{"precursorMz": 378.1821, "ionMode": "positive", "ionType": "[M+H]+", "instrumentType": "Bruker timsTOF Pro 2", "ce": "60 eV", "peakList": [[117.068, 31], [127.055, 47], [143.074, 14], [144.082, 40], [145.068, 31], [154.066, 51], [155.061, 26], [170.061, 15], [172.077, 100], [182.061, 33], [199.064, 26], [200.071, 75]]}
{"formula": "C22H23N3O3", "smiles": "CCCOc1ccc(Oc2ncccc2CNC(=O)Nc2ccccc2)cc1"}
